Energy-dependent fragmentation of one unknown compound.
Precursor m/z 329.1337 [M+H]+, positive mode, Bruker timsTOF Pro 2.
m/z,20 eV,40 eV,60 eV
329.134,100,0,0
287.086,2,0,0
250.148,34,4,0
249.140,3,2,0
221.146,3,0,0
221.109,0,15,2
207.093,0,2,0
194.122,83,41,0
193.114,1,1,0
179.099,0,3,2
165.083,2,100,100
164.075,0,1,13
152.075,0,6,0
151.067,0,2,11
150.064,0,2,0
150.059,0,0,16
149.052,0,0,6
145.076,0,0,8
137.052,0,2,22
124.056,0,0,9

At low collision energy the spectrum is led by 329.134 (C15H22FN2O3S+); at high energy, 165.083 (C9H10FN2+) takes over.
Major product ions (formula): 250.148 C14H19FN2O+, 221.109 C12H14FN2O+, 165.083 C9H10FN2+, 151.067 C8H8FN2+, 150.059 C5H12NO2S+. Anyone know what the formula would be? C15H21FN2O3S. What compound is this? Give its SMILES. CCCN1CCN(C(=O)C(C)S(C)(=O)=O)c2cc(F)ccc21.
